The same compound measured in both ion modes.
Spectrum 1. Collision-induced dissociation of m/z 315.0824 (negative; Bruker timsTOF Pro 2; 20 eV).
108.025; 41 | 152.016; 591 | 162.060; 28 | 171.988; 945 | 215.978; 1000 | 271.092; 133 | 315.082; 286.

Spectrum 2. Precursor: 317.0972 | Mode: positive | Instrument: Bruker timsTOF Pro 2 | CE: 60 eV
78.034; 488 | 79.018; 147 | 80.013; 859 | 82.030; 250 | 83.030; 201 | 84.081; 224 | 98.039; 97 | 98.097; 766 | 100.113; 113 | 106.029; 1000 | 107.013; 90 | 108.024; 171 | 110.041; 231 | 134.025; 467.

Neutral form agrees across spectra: 316.0897 from 315.0824 as [M-H]-, 316.0899 from 317.0972 as [M+H]+.
Q: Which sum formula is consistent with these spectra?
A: C13H17FN2O4S
Q: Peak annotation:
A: from the [M+H]+ precursor, 110.041 C6H5FN+, 108.024 C6H3FN+, 100.113 C6H14N+, 98.097 C6H12N+, 84.081 C5H10N+
Q: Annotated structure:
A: CC1CCN(S(=O)(=O)Nc2ccc(F)c(C(=O)O)c2)CC1
Q: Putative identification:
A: 2-fluoro-5-{[(4-methylpiperidin-1-yl)sulfonyl]amino}benzoic acid
